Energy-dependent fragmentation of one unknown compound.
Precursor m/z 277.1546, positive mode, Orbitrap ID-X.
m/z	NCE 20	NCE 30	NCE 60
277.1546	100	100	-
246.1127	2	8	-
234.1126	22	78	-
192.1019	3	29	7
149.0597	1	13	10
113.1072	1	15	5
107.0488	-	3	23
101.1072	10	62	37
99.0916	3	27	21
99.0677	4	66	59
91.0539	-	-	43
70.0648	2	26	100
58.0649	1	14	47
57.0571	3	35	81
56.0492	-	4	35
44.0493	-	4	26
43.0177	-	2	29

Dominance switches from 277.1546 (C15H21N2O3+) to 70.0648 (C4H8N+) across the collision energy range.
adduct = [M+H]+
formula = C15H20N2O3
smiles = CC(=O)c1ccc(OCC(=O)N2CCN(C)CC2)cc1
